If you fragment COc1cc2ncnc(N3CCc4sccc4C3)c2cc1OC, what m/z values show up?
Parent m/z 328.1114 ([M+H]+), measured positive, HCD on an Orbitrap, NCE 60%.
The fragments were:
```
(218.0925,100)
(203.0689,21)
(202.0611,17)
(174.0662,11)
(121.0283,11)
(111.0438,4)
(177.0909,4)
(154.0610,3)
```
